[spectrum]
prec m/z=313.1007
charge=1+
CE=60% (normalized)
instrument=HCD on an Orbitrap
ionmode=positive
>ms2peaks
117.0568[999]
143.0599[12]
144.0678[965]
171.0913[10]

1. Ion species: [M+H]+
2. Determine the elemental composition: C17H16N2O2S
3. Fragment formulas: 144.0678 C9H8N2+
4. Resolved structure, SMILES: S(=O)(=O)(Nc1cnc2ccccc2c1)c1ccc(C)c(C)c1
